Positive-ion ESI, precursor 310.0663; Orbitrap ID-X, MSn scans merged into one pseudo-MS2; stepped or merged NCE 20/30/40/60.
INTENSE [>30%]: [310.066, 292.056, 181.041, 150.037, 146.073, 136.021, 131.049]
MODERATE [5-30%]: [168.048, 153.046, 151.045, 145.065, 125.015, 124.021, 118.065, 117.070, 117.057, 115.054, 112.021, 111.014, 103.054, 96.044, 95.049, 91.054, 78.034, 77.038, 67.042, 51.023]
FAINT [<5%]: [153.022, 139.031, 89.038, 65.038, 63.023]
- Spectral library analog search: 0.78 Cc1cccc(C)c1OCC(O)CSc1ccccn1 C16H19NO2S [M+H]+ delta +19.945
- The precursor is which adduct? [M+H]+
- Which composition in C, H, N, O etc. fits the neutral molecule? C15H16ClNO2S
- What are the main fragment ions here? 292.056 C15H15ClNOS+, 181.041 C10H10ClO+, 168.048 C8H10NOS+, 150.037 C8H8NS+, 136.021 C7H6NS+, 131.049 C9H7O+, 117.070 C9H9+, 112.021 C5H6NS+
- SMILES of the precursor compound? Cc1cc(OCC(O)CSc2ccccn2)ccc1Cl
